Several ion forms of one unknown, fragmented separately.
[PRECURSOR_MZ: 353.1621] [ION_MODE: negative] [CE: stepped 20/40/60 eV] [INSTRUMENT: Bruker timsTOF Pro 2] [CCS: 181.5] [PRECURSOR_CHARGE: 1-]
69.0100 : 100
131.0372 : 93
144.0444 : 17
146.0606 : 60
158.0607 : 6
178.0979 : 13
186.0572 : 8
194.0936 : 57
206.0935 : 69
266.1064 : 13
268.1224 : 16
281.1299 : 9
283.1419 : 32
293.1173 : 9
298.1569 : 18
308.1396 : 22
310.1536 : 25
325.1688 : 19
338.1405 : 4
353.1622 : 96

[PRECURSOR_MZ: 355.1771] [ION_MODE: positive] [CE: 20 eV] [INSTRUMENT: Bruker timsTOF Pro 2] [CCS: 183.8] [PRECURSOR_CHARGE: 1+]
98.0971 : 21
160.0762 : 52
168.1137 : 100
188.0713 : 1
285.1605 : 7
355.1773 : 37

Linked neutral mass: 354.1694 from 353.1621 as [M-H]-, 354.1698 from 355.1771 as [M+H]+
formula	C19H22N4O3
fragments	from the [M+H]+ precursor, 285.1605 C17H21N2O2+; 168.1137 C8H14N3O+; 160.0762 C10H10NO+; 98.0971 C6H12N+
smiles	COc1ccc2[nH]cc(CC(=O)N3CCCCCC3c3ncon3)c2c1
name	2-(5-methoxy-1H-indol-3-yl)-1-[2-(1,2,4-oxadiazol-3-yl)azepan-1-yl]ethan-1-one
